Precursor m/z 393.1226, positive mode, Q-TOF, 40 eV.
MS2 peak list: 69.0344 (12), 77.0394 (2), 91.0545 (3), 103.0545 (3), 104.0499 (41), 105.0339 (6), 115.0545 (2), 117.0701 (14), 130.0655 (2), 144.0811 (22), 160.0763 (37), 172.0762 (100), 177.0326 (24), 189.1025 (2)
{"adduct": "[M+H]+", "neutral_mass": "392.1148", "precursor_ion": "C20H17F4N2O2+", "diagnostic_ions": "91.0545 = benzyl/tropylium", "formula": "C20H16F4N2O2", "groups": "amide, benzene ring, trifluoromethyl, aryl fluoride", "smiles": "O=C(Cc1ccc(F)cc1C(F)(F)F)NCCc1coc(-c2ccccc2)n1", "name": "2-[4-fluoro-2-(trifluoromethyl)phenyl]-N-[2-(2-phenyl-1,3-oxazol-4-yl)ethyl]acetamide"}
